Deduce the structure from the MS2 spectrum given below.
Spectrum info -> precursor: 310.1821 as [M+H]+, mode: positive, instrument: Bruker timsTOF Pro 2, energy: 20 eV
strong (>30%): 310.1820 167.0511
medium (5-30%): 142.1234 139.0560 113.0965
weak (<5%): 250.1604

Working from [M+H]+: M = 310.1821 - 1.0073 = 309.1748 Da.
Mass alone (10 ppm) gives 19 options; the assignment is C17H24FNO3, error +2.6 ppm, RDBE 6.
Main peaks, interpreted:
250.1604 C15H21FNO+, loss of C2H4O2
167.0511 C9H8FO2+, loss of C8H17NO
142.1234 C8H16NO+, loss of C9H9FO2
139.0560 C8H8FO+, loss of C9H17NO2
113.0965 C7H13O+, loss of C10H12FNO2
Portions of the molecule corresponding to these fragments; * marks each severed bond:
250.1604 *C(c1ccc(F)cc1)N(C)CCC1CCOCC1
167.0511 *C(C(=O)OC)c1ccc(F)cc1
142.1234 *N(C)CCC1CCOCC1
139.0560 *C(=O)C(*)c1ccc(F)cc1
Everything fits methyl 2-(4-fluorophenyl)-2-{methyl[2-(oxan-4-yl)ethyl]amino}acetate, C17H24FNO3, SMILES COC(=O)C(c1ccc(F)cc1)N(C)CCC1CCOCC1.
